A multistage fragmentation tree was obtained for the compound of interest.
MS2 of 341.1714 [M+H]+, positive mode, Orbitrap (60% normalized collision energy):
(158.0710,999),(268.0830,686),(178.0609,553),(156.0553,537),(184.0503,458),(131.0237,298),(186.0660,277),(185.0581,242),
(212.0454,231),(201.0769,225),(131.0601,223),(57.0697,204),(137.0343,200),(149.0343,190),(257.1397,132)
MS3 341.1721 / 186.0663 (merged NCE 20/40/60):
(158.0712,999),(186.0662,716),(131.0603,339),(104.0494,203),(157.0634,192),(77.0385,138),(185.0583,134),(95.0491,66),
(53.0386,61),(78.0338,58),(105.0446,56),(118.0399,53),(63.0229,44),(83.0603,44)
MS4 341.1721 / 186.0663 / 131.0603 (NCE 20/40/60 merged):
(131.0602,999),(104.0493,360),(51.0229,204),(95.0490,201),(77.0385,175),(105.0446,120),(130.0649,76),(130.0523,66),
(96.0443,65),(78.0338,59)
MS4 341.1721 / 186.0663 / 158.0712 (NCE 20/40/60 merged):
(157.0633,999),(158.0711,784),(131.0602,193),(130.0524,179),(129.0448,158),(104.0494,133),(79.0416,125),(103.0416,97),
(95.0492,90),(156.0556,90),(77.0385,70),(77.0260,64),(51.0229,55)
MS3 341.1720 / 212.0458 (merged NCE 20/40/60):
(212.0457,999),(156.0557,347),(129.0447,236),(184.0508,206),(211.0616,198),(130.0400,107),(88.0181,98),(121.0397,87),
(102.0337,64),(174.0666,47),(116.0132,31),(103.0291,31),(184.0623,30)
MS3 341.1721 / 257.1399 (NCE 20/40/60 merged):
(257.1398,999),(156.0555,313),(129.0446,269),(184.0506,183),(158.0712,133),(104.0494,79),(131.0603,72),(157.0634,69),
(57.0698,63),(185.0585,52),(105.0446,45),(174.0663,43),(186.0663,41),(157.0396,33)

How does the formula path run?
C17H21N6O2+, minus C7H13N3O gives C10H8N3O+, minus C2HNO gives C8H7N2+
C17H21N6O2+, minus C7H13N3O gives C10H8N3O+, minus CO gives C9H8N3+
C17H21N6O2+, minus C3H4N2O gives C14H17N4O+
1. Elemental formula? C17H20N6O2
2. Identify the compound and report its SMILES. CCCCNC(=O)c1cnn(-c2cc(-c3nc(C)no3)ccn2)c1C
3. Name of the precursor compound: N-BUTYL-5-METHYL-1-[4-(3-METHYL-1,2,4-OXADIAZOL-5-YL)PYRIDIN-2-YL]-1H-PYRAZOLE-4-CARBOXAMIDE
